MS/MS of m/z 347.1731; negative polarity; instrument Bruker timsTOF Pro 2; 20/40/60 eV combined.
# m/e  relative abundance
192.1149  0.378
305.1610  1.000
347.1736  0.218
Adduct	[M-H]-
Candidate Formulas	C17H30ClFN2S (+0.4 ppm), C17H24N4O4 (+1.8 ppm), C15H26F2N4OS (+2.4 ppm), C20H23F3N2 (-2.7 ppm); 38 CHNOPSFCl formulas within 10 ppm
Formula	C17H24N4O4
Fragments	305.1610 C15H21N4O3-, 192.1149 C10H14N3O-
Smiles	CC(=O)N1CCOCC1C(=O)Nc1ccc(N2CCOCC2)nc1C
